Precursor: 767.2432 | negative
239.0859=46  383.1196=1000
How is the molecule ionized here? [2M-H]-
Formula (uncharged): C19H20N4O3S
Fragmentation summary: 239.0859 C11H15N2O2S-
Enter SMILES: O=C(c1ccc2[nH]cnc2c1)N1CCC(NS(=O)(=O)c2ccccc2)CC1
Instrument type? Bruker timsTOF Pro 2
Collision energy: 20/40/60 eV combined
Collision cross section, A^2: 258.9
